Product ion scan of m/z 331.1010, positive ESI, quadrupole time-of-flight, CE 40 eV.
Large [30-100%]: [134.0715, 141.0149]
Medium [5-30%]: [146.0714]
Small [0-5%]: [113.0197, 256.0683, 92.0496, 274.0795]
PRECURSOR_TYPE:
[M+H]+
Monoisotopic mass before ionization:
330.0928
Which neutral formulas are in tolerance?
C16H12F2N4O2 (+2.7 ppm), C13H22ClF2O3P (-7.9 ppm), C14H22Cl2F2O2 (-8.4 ppm); 74 CHNOPSFCl formulas within 10 ppm
What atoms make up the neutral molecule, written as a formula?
C16H12F2N4O2
Detected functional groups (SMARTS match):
amide; benzene ring; imidazole; aryl fluoride
Can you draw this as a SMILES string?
O=C(CNC(=O)c1cc(F)cc(F)c1)Nc1nc2ccccc2[nH]1
